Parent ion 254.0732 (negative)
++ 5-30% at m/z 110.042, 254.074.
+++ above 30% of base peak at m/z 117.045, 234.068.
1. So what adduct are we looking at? [M-H]-
2. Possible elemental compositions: C14H10FN3O (-1.2 ppm), C17H9N3 (+3.3 ppm), C16H14ClN (-3.9 ppm), C8H15ClFN3O3 (+7.4 ppm); 19 CHNOPSFCl formulas within 10 ppm
3. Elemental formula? C14H10FN3O
4. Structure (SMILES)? O=C(Nc1ccccc1F)c1cnn2ccccc12
5. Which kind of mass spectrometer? Bruker timsTOF Pro 2
6. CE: 20 eV
7. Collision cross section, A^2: 155.1
